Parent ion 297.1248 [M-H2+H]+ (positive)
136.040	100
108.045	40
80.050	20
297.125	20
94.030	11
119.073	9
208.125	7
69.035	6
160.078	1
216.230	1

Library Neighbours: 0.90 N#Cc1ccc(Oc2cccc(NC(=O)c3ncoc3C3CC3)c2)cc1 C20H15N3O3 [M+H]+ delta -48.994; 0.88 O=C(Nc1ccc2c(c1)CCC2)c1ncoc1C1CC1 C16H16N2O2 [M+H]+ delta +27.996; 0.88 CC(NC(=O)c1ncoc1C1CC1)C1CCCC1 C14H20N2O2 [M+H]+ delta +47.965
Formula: C17H18N2O3
Fragments: 136.040 C7H6NO2+; 119.073 C8H9N+; 108.045 C6H6NO+; 94.030 C5H4NO+; 80.050 C5H6N+
Smiles: COc1ccc2c(c1)CN(C(=O)c1ncoc1C1CC1)CC2
Instrument: Bruker timsTOF Pro 2
Collision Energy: stepped 20/40/60 eV
